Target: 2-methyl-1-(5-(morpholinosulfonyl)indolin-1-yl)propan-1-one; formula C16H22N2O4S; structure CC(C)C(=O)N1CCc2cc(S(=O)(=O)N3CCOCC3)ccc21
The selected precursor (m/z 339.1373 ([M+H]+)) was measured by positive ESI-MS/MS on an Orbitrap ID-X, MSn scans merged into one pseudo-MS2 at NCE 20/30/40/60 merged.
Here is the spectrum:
strong (>30%): 118.0649 [C8H8N+] 134.0598 188.1069 [C12H14NO+] 252.0687 [C12H14NO3S+]
medium (5-30%): 43.0542 [C3H7+] 65.0385 77.0384 [C6H5+] 79.0541 91.0541 [C7H7+] 95.0490 [C6H7O+] 106.0650 117.0572 [C8H7N+] 119.0725 [C8H9N+] 150.0545 182.0269 [C8H8NO2S+] 216.1131 288.0918 [C15H16N2O2S+] 339.1349
weak (<5%): 86.0598 [C4H8NO+] 204.1017
